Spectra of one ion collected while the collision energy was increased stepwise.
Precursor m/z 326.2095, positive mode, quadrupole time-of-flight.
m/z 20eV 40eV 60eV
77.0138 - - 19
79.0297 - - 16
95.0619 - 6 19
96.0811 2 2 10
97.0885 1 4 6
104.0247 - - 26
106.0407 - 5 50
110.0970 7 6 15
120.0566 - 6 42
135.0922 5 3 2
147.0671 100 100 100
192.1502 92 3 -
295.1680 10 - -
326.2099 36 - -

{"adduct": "[M+H]+", "formula": "C17H23N7", "smiles": "CN(CC1CCCN(C)C1c1ccnn1C)c1cnc(C#N)cn1"}
